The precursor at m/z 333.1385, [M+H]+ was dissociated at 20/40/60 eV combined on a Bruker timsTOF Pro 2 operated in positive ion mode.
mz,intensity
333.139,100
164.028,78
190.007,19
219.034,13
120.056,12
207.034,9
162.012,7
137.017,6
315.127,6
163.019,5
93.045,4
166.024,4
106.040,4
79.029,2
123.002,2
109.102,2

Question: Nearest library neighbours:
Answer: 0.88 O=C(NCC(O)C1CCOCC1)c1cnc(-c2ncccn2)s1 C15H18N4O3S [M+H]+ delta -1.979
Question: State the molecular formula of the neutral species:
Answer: C16H20N4O2S
Question: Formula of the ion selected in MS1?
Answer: C16H21N4O2S+
Question: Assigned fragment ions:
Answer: 219.034 C9H7N4OS+; 190.007 C8H4N3OS+; 164.028 C7H6N3S+
Question: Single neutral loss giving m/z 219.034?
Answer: C7H14O
Question: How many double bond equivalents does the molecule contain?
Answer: 9
Question: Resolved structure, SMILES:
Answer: CC1(CNC(=O)c2cnc(-c3ncccn3)s2)CCCCC1O
